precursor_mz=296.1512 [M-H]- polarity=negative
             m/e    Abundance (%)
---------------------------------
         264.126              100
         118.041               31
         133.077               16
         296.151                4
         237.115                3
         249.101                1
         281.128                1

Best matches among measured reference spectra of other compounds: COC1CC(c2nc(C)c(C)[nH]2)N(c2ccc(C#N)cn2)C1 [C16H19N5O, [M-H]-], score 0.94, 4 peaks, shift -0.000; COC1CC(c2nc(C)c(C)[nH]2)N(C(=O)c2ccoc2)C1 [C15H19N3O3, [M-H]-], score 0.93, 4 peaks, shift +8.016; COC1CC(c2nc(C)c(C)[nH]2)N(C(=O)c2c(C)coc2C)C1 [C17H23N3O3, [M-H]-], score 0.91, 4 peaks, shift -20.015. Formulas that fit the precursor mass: C12H24FNO6 (-1.0 ppm), C16H19N5O (-1.6 ppm), C15H24ClN3O (-7.8 ppm), C10H21F2N5O3 (-9.3 ppm); 18 CHNOPSFCl formulas within 10 ppm. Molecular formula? C16H19N5O. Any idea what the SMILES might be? c1(C#N)ccc(N2CC(OC)CC2c2nc(C)c(C)[nH]2)cn1. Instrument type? Bruker timsTOF Pro 2. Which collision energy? 20 eV. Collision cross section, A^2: 173.9.
